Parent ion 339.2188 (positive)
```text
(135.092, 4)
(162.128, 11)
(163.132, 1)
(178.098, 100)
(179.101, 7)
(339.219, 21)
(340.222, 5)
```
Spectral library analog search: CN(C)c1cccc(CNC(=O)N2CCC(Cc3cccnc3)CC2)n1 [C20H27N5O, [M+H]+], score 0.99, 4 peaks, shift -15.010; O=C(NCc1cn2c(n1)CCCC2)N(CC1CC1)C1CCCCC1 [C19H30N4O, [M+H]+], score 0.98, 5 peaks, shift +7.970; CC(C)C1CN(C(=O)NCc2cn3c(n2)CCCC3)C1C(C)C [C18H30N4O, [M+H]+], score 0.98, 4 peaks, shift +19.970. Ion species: [M+H]+. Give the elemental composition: C20H26N4O. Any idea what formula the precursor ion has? C20H27N4O+. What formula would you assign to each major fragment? 178.098 C9H12N3O+; 162.128 C11H16N+; 135.092 C8H11N2+. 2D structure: CN(C)c1cccc(CNC(=O)N2CCC(Cc3ccccc3)C2)n1. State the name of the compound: 3-benzyl-N-{[6-(dimethylamino)pyridin-2-yl]methyl}pyrrolidine-1-carboxamide. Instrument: Bruker timsTOF Pro 2. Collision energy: 20 eV. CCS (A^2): 187.1.
